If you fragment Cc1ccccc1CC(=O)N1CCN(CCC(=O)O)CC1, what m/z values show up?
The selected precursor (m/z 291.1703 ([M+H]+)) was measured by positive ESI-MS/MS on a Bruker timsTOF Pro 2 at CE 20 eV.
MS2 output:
```text
99.0922/109
105.0703/153
157.0975/23
159.1134/947
202.1226/36
231.1497/259
248.1277/162
291.1712/999
```
